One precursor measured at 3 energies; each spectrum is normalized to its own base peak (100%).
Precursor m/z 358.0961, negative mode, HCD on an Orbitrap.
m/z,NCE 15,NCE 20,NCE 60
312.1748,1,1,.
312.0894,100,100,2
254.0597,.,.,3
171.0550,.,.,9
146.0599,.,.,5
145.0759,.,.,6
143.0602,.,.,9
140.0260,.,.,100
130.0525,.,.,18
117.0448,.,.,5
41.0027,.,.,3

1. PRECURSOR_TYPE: [M+HCOO]-
2. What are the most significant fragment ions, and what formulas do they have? 312.0894 C17H15ClN3O-; 130.0525 C8H6N2-
3. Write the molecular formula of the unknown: C17H16ClN3O
4. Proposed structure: O=C(CCc1ccc2nc[nH]c2c1)Nc1ccc(C)c(Cl)c1
5. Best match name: 3-(1H-1,3-BENZODIAZOL-5-YL)-N-(3-CHLORO-4-METHYLPHENYL)PROPANAMIDE
